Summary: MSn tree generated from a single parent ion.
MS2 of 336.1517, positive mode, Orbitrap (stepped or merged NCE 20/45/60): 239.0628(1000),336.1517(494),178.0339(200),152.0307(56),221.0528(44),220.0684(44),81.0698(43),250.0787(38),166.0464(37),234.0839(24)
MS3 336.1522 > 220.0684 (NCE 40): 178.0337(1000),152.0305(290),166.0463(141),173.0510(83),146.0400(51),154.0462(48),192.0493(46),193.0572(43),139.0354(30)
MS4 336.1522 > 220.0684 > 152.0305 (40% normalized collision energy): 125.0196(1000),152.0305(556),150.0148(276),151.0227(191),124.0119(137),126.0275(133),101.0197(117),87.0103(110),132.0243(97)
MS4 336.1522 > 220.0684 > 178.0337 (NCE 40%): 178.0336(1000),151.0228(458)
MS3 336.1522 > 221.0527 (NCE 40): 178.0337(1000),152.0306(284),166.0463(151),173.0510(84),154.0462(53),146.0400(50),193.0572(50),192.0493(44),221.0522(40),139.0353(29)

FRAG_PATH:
C17H20F2N3O2+ -(C6H12O2)-> C11H8F2N3+ -(C2H4N)-> C9H4F2N2+
C17H20F2N3O2+ -(C6H13NO)-> C11H7F2N2O+
ADDUCT: [M+H]+
FORMULA: C17H19F2N3O2
SMILES: Cc1cc(C(=O)NCC2CCCOC2)nn1-c1ccc(F)cc1F
